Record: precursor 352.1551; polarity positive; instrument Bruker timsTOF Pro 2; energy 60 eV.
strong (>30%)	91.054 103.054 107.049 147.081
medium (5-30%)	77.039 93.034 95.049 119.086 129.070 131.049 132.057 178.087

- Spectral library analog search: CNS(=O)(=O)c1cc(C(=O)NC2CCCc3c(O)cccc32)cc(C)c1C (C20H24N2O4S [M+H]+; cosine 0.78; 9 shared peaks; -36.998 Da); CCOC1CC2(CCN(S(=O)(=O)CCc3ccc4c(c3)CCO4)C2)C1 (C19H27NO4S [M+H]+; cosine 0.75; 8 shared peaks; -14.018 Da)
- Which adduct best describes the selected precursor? [M+H]+
- Determine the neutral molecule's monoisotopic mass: 351.1471
- Give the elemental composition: C21H21NO4
- Any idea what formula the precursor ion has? C21H22NO4+
- Equivalents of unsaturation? 12
- Which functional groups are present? amide, phenol, benzene ring
- Structure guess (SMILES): c1(O)cccc2c1CCCC2C(=O)NC1(c2ccc3c(c2)OCO3)CC1
